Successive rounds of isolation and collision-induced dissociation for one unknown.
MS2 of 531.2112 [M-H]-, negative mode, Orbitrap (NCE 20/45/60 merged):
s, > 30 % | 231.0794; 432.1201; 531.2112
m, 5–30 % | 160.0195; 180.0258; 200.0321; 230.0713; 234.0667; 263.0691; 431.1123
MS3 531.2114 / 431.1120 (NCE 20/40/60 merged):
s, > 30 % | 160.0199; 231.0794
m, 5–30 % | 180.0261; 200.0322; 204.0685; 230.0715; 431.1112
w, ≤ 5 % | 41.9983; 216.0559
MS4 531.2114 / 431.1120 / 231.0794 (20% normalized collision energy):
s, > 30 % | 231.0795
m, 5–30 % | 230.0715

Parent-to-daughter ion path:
C29H26F3N6O-, minus C5H12N2 gives C24H14F3N4O-, minus C9H5F3NO gives C15H9N3-
{"formula": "C29H27F3N6O", "name": "Ponatinib", "smiles": "Cc1ccc(C(=O)Nc2ccc(CN3CCN(C)CC3)c(C(F)(F)F)c2)cc1C#Cc1cnc2cccnn12"}
